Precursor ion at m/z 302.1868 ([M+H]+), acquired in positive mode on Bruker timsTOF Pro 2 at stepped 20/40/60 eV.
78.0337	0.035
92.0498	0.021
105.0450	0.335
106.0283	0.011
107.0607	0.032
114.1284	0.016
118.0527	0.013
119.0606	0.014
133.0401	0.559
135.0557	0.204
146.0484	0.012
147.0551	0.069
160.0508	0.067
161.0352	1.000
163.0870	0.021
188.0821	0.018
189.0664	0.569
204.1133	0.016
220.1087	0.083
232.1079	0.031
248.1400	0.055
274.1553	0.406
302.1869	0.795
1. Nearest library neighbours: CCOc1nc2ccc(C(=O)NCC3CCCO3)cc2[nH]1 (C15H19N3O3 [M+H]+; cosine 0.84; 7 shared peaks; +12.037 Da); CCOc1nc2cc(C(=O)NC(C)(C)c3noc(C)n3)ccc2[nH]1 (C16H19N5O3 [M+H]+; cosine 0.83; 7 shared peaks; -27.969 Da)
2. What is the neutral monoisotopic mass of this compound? 301.1790
3. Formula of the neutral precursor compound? C17H23N3O2
4. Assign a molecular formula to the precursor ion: C17H24N3O2+
5. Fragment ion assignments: 274.1553 C15H20N3O2+, 220.1087 C11H14N3O2+, 189.0664 C10H9N2O2+, 161.0352 C8H5N2O2+, 147.0551 C8H7N2O+, 135.0557 C7H7N2O+, 133.0401 C7H5N2O+, 105.0450 C6H5N2+
6. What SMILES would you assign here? CCCN(CC1CC1)C(=O)c1ccc2[nH]c(OCC)nc2c1
